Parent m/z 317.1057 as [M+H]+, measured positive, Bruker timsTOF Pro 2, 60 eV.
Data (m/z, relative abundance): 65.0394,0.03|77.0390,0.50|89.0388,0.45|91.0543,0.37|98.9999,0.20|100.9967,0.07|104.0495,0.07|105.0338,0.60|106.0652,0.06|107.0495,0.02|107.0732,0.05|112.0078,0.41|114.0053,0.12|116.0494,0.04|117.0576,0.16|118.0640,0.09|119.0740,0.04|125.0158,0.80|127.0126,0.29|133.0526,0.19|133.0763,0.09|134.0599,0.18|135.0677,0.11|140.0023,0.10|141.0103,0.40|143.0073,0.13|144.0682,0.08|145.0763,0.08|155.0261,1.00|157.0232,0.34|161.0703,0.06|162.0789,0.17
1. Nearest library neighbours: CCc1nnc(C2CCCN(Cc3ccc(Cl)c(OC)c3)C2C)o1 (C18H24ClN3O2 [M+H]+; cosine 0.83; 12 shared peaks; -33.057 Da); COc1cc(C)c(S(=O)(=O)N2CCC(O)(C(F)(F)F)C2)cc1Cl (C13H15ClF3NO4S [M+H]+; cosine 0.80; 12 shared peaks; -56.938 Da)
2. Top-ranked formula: C17H17ClN2O2
3. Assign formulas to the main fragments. 155.0261 C8H8ClO+; 141.0103 C7H6ClO+; 125.0158 C7H6Cl+; 112.0078 C6H5Cl+; 105.0338 C7H5O+; 91.0543 C7H7+; 89.0388 C7H5+; 77.0390 C6H5+
4. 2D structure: COc1cc(CNc2ccc3c(c2)CCNC3=O)ccc1Cl
